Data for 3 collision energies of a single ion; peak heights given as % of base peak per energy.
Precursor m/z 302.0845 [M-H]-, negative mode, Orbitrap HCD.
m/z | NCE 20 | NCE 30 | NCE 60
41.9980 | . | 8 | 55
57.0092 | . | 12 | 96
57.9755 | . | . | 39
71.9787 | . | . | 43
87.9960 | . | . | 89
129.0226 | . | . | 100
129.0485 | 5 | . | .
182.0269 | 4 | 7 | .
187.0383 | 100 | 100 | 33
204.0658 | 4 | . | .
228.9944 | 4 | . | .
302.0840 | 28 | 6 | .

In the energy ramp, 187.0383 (C11H7O3-) starts as the base peak and 129.0226 (C8H3NO-) ends as it.
{"formula": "C16H17NO3S", "smiles": "O=C(Cc1ccsc1)NCC(O)c1ccc2c(c1)CCO2"}
